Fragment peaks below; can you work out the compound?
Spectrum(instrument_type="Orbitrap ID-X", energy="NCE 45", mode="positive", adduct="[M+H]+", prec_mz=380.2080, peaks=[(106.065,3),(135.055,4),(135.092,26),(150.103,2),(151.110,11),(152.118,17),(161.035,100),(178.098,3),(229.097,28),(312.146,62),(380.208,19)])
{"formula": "C21H25N5O2", "smiles": "CN(C)c1cc(CNC(=O)c2ccc3c(c2)[nH]c(=O)n3C2CCCC2)ccn1"}
